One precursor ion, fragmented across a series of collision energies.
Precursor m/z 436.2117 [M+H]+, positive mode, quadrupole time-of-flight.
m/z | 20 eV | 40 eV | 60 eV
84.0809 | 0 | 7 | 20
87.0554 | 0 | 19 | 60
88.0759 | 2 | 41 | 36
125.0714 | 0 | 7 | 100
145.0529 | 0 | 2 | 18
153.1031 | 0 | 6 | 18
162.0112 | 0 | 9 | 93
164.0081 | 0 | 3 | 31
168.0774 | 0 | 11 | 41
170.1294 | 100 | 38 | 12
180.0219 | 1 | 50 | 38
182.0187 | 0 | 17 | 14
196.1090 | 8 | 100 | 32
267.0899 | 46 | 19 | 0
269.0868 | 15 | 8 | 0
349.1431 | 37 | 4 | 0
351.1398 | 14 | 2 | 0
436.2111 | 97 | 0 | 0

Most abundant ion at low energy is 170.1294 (C8H16N3O+); at high energy it is 125.0714 (C6H9N2O+).
Annotated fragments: 349.1431 C17H22ClN4O2+, 267.0899 C13H16ClN2O2+, 196.1090 C9H14N3O2+, 180.0219 C9H7ClNO+, 170.1294 C8H16N3O+, 168.0774 C7H10N3O2+, 162.0112 C9H5ClN+, 153.1031 C8H13N2O+. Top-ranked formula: C21H30ClN5O3. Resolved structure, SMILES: O=C(NCC(c1ccc(Cl)cc1)N1CCOCC1)N1CCC(N2CCNC2=O)CC1. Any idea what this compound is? N-[2-(4-chlorophenyl)-2-(morpholin-4-yl)ethyl]-4-(2-oxoimidazolidin-1-yl)piperidine-1-carboxamide.
